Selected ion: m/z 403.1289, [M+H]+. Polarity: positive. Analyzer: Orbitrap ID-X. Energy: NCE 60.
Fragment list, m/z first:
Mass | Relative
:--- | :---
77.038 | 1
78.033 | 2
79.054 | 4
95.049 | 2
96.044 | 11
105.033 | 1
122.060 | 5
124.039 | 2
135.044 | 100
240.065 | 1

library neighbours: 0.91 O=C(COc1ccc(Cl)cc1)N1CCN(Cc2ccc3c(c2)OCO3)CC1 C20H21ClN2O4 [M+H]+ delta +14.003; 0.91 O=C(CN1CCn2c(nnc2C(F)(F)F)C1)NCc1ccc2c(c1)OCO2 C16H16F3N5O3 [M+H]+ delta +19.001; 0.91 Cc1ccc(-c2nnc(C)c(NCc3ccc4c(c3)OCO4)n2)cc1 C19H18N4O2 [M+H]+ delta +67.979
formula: C23H18N2O5
diagnostic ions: 135.044 = methylenedioxybenzyl or methoxybenzoyl
smiles: O=C(CC1(O)C(=O)N(Cc2ccc3c(c2)OCO3)c2ccccc21)c1ccccn1
name: 1-(1,3-benzodioxol-5-ylmethyl)-3-hydroxy-3-[2-oxo-2-(2-pyridinyl)ethyl]-1,3-dihydro-2H-indol-2-one
